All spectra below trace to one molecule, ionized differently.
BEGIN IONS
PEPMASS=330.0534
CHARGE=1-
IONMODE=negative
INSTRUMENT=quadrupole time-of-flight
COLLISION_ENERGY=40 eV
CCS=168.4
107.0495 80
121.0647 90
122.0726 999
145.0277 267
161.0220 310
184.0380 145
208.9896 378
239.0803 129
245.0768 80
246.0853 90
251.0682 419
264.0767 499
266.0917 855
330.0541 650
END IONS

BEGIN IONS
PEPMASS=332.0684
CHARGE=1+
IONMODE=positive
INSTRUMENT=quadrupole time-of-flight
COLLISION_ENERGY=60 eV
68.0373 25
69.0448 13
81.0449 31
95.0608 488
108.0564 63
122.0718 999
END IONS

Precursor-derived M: 331.0607 from 330.0534 as [M-H]-; 331.0611 from 332.0684 as [M+H]+.
Question: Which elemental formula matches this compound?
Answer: C13H12F3N3O2S
Question: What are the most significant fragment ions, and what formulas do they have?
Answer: from the [M+H]+ precursor, 122.0718 C6H8N3+, 95.0608 C5H7N2+, 81.0449 C4H5N2+
Question: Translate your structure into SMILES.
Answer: CCc1ncc(NS(=O)(=O)c2cccc(C(F)(F)F)c2)cn1
Question: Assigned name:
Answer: N-(2-ethylpyrimidin-5-yl)-3-(trifluoromethyl)benzene-1-sulfonamide
